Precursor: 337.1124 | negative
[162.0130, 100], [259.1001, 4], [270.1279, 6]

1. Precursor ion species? [M-H]-
2. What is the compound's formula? C18H18N4OS
3. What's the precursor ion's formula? C18H17N4OS-
4. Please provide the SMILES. CCc1ccc(CC)c(NC(=O)c2cnc(-c3ncccn3)s2)c1
5. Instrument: Bruker timsTOF Pro 2
6. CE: 40 eV
7. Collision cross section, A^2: 200.9
